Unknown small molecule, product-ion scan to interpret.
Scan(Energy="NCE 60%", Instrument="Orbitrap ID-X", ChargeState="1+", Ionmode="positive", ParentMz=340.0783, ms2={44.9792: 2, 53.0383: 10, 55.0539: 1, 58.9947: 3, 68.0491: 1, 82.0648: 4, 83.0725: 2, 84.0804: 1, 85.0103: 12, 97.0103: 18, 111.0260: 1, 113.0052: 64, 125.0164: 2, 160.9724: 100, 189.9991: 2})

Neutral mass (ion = [M+H]+): 340.0783 - 1.0073 = 339.0710 Da.
5 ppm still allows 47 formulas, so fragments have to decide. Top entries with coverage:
C11H13ClF3N5O2 +0.1 ppm, 56%
C14H17N3O3S2 -0.3 ppm, 100%
C9H18ClN7OS2 +2.2 ppm, 100%
C11H18FN3O4S2 -3.7 ppm, 100%
Tie-break: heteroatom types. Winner C14H17N3O3S2 (-0.3 ppm, RDBE 8); runner-up C9H18ClN7OS2 needs more element kinds.
Sub-formulas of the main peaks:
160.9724 C5H5O2S2+, loss of C9H13N3O
97.0103 C5H5S+, loss of C9H13N3O3S
85.0103 C4H5S+, loss of C10H13N3O3S
82.0648 C5H8N+, loss of C9H10N2O3S2
53.0383 C4H5+, loss of C10H13N3O3S2
Confirmed: Cc1ccc(S(=O)(=O)N2CCCC(Oc3ncccn3)C2)s1 (C14H17N3O3S2).
